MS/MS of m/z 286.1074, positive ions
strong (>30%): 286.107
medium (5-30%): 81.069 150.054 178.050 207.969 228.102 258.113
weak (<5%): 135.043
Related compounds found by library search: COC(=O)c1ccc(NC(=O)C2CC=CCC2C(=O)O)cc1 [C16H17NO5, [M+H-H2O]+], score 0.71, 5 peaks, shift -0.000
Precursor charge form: [M+H-H2O]+
Elemental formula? C16H17NO5
Q: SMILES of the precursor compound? Cc1cc2c(cc1NC(=O)C1CC=CCC1C(=O)O)OCO2
MS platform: Orbitrap ID-X
Which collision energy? NCE 20
